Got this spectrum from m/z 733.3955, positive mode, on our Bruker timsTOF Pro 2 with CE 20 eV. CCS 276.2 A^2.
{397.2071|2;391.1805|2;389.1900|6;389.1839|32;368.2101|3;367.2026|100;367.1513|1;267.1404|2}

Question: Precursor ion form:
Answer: [2M+H]+
Question: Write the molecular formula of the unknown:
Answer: C22H26N2O3
Question: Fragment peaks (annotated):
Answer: 367.2026 C22H27N2O3+
Question: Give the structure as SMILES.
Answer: COC(C)CC(=O)Nc1ccc(CC(=O)N2CCCc3ccccc32)cc1
